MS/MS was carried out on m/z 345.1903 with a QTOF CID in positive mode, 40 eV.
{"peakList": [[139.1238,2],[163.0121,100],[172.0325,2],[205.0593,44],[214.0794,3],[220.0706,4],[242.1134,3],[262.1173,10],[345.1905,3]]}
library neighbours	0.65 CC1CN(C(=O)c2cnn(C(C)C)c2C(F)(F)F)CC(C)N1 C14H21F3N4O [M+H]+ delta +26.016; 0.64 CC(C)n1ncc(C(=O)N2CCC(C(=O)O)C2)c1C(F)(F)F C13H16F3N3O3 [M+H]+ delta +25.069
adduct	[M+H]+
neutral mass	344.1824
candidate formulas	C17H28O7 (-1.4 ppm), C16H23F3N4O (+1.8 ppm), C14H28N6S2 (+3.9 ppm), C18H32O2S2 (-3.9 ppm), C11H24N10OS (-7.3 ppm); 44 CHNOPSFCl formulas within 10 ppm
formula	C16H23F3N4O
smiles	CC(C)n1ncc(C(=O)N2CCCN3CCCC3C2)c1C(F)(F)F
